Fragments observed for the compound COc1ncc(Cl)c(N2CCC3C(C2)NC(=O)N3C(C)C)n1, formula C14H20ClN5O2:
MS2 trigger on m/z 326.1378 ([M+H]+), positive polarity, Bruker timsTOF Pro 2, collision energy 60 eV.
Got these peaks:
Major	143.0013 [C5H4ClN2O+], 172.0278 [C6H7ClN3O+]
Moderate	67.0424 [C4H5N+], 80.0497 [C5H6N+], 82.0656 [C5H8N+], 97.0400 [C4H5N2O+], 108.0446 [C6H6NO+], 115.0063 [C4H4ClN2+], 125.0713 [C6H9N2O+], 129.0217, 160.0273 [C5H7ClN3O+], 183.0200, 184.0276 [C7H7ClN3O+], 196.0278 [C8H7ClN3O+], 224.0589 [C10H11ClN3O+], 267.0640 [C11H12ClN4O2+]
CCS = 166.8
